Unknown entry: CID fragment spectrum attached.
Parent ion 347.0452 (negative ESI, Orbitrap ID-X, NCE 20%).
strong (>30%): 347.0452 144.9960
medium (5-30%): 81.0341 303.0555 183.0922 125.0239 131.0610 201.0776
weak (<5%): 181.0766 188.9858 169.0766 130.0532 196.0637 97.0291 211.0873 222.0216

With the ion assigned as [M-H]-, the free molecule has mass 347.0452 + 1.0073 = 348.0525.
Mass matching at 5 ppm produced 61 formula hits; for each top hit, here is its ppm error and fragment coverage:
C12H14F2N4O2S2 -0.4 ppm, 88%
C12H14FN2O7P +0.6 ppm, 82%
C14H12N4O5S -1.0 ppm, 99%
C13H18FN2O2PS2 -1.9 ppm, 89%
Checked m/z 125.0239 again - fits C6H5O3- under C14H12N4O5S, nothing fits under C13H18FN2O2PS2.
The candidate C14H12N4O5S wins on explained fragment intensity; error -1.0 ppm, RDBE 11.
Key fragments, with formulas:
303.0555 C13H11N4O3S-, loss of carbon dioxide (CO2)
188.9858 C6H5O5S-, loss of C8H6N4
144.9960 C5H5O3S-, loss of C9H6N4O2
125.0239 C6H5O3-, loss of C8H6N4O2S
81.0341 C5H5O-, loss of C9H6N4O4S
Substructures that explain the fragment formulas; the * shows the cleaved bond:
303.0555 *c1cc(S(=O)(=O)Nc2ccccc2-n2ccnn2)c(C)o1
188.9858 *S(=O)(=O)c1cc(C(=O)O)oc1C
144.9960 *c1cc(S(*)(=O)=O)c(C)o1
125.0239 *c1cc(C(=O)O)oc1C
Our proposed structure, Cc1oc(C(=O)O)cc1S(=O)(=O)Nc1ccccc1-n1ccnn1, matches the formula C14H12N4O5S.
